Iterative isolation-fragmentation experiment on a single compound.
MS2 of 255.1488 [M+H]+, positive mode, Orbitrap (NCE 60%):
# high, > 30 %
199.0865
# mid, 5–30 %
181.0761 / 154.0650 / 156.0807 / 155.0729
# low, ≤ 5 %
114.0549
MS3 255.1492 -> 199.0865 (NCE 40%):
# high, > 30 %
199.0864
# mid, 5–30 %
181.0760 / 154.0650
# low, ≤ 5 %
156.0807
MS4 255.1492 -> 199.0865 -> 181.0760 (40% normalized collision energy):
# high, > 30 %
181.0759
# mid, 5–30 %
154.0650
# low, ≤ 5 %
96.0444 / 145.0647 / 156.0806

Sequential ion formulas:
C16H19N2O+ -(C4H8)-> C12H11N2O+ -(H2O)-> C12H9N2+
1. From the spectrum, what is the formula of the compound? C16H18N2O
2. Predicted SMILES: CC(C)(C)NC(=O)c1cccc(-c2ccncc2)c1
